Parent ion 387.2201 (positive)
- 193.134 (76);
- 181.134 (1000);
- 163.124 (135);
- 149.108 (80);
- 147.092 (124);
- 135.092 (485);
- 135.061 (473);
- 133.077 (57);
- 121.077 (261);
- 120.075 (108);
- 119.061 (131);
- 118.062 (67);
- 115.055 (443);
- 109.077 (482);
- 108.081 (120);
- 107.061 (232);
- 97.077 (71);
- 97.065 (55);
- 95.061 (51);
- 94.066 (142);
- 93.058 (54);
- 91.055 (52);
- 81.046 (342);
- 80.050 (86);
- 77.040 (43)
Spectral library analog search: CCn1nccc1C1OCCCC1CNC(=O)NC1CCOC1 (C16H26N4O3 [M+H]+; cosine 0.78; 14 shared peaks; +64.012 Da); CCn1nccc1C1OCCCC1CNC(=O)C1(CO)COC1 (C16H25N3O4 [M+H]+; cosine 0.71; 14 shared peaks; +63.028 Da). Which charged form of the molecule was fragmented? [M+H]+. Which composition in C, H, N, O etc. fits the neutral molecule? C21H27FN4O2. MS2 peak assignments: 163.124 C7H16FN2O+, 149.108 C9H13N2+, 147.092 C9H11N2+, 135.061 C9H8F+, 119.061 C7H7N2+. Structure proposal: CCn1nccc1C1OCCCC1CNC(=O)NC1c2ccccc2CC1F. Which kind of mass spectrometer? Bruker timsTOF Pro 2. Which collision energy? 60 eV. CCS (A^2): 188.9.
